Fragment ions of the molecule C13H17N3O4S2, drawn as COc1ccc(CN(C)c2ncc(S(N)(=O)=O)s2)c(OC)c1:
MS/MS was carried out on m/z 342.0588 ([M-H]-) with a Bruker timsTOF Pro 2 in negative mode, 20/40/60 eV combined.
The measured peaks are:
77.9664|7.8 (NO2S-);78.9738|15.2 (HNO2S-);79.9424|3.5;111.9972|15.4;112.0012|4.2;190.9816|54.8;342.0591|100.0 (C13H16N3O4S2-)
Ion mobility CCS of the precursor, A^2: 183.2
